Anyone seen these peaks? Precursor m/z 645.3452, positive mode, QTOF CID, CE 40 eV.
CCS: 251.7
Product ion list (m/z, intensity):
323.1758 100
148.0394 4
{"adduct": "[2M+H]+", "neutral_mass": "322.1681", "formula": "C20H22N2O2", "smiles": "CC1(c2ccccc2)CCCN(C(=O)c2cccc(C(N)=O)c2)C1"}
